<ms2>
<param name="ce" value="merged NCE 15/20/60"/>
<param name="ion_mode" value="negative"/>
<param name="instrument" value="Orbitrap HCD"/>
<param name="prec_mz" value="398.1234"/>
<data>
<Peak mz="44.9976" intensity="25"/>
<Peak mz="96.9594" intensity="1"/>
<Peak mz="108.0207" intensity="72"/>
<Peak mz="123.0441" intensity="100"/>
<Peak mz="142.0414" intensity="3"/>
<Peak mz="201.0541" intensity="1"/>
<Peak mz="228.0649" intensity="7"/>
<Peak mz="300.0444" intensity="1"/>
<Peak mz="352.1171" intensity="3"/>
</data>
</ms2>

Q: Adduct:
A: [M+HCOO]-
Q: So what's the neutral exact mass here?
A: 353.1263
Q: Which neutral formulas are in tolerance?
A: C13H22ClF2N5S (-0.2 ppm), C10H20ClF4N5O2 (+2.9 ppm), C20H19NO5 (-3.2 ppm), C12H21ClFN5O4 (-4.0 ppm), C11H21F2N7S2 (-4.5 ppm); 39 CHNOPSFCl formulas within 5 ppm
Q: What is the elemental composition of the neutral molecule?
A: C20H19NO5
Q: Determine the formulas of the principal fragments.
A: 123.0441 C7H7O2-; 108.0207 C6H4O2-; 44.9976 CHO2-
Q: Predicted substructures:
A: ester, amide, methoxy, benzene ring, alkyne
Q: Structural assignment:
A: COC(=O)c1ccc(C(=O)NCC#CCOc2ccccc2OC)cc1
